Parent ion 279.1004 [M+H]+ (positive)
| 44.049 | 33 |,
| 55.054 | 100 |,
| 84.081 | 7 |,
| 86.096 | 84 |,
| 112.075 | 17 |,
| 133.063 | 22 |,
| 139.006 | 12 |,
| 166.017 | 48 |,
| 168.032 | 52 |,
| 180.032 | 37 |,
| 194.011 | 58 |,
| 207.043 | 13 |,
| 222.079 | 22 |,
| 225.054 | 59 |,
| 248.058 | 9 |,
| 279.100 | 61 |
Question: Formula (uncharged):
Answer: C13H15ClN4O
Question: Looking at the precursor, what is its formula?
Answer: C13H16ClN4O+
Question: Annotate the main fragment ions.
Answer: 225.054 C9H10ClN4O+; 194.011 C8H5ClN3O+; 168.032 C7H7ClN3+; 166.017 C7H5ClN3+; 133.063 C7H7N3+; 86.096 C5H12N+; 55.054 C4H7+; 44.049 C2H6N+
Question: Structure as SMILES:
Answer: N(C)(CC1CC1)C(=O)Nc1ccc(Cl)c2cn[nH]c12
Question: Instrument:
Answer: Orbitrap ID-X
Question: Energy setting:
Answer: NCE 20/30/60 merged
